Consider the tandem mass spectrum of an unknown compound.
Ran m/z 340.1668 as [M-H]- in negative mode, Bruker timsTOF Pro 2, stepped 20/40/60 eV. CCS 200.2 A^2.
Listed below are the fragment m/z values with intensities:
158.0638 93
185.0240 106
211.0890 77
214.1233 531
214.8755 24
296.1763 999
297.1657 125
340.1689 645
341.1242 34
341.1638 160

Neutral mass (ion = [M-H]-): 340.1668 + 1.0073 = 341.1741 Da.
The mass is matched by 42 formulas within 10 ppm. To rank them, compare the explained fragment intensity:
C19H23N3O3 +0.4 ppm, 90%
C11H27N5O5S +2.3 ppm, 90%
C12H20FN9O2 +4.9 ppm, 90%
Parsimony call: C19H23N3O3 (+0.4 ppm, RDBE 10) beats C11H27N5O5S, which covers the fragments equally but needs more heteroatom kinds.
Interpreting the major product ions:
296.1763 C18H22N3O-, loss of carbon dioxide (CO2)
214.1233 C14H16NO-, loss of C5H6N2O2
158.0638 C10H8NO-, loss of C9H14N2O2
Candidate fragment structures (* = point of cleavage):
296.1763 *c1cnn(CC(=O)N2CCCCC2c2cccc(C)c2C)c1
214.1233 *C(=O)N1CCCCC1c1cccc(C)c1C
Identified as 1-{2-[2-(2,3-dimethylphenyl)piperidin-1-yl]-2-oxoethyl}-1H-pyrazole-4-carboxylic acid (C19H23N3O3); SMILES: c1(C)cccc(C2CCCCN2C(=O)Cn2cc(C(=O)O)cn2)c1C
